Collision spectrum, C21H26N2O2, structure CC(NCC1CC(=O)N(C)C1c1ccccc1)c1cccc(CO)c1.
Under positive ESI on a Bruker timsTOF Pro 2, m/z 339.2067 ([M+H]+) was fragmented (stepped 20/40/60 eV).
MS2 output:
over 30%: 91.054; 105.070; 117.070; 135.081; 176.107; 205.134 | 5 to 30%: 77.038; 79.054; 103.054; 115.054; 119.086; 120.083; 174.092; 203.118; 321.196 | up to 5%: 93.070; 131.085; 145.065; 160.076; 339.206
Ion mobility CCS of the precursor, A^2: 179.9
